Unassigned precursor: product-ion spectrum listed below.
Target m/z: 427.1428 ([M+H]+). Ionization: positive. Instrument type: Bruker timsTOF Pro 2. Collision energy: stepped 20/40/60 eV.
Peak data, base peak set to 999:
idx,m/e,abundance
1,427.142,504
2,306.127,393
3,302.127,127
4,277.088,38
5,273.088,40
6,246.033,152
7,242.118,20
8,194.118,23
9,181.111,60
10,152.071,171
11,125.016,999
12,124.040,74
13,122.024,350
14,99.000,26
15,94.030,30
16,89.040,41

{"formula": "C23H23ClN2O4", "rdbe": "13", "smiles": "CCOc1ccc(OCC)c(NC(=O)c2ccc(=O)n(Cc3ccccc3Cl)c2)c1"}
